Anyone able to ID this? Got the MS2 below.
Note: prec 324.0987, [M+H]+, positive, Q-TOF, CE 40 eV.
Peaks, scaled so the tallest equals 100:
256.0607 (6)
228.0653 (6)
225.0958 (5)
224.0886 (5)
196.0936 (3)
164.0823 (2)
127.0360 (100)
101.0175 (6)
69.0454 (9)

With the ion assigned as [M+H]+, the free molecule has mass 324.0987 - 1.0073 = 323.0914.
64 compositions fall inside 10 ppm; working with C15H15F2N3OS (+3.2 ppm; RDBE 9).
Interpreting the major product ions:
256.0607 C12H12F2NOS+, loss of C3H4N2
228.0653 C11H12F2NS+, loss of C4H4N2O
224.0886 C12H12F2NO+, loss of C3H4N2S
127.0360 C7H5F2+, loss of C8H11N3OS
69.0454 C3H5N2+, loss of C12H11F2NOS
Product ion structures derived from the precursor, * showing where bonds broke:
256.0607 *SC1CCCN(Cc2ccc(F)cc2F)C1=O
224.0886 *C1CCCN(Cc2ccc(F)cc2F)C1=O
127.0360 *Cc1ccc(F)cc1F
69.0454 *c1ncc[nH]1
Record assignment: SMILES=O=C1C(Sc2ncc[nH]2)CCCN1Cc1ccc(F)cc1F; formula=C15H15F2N3OS
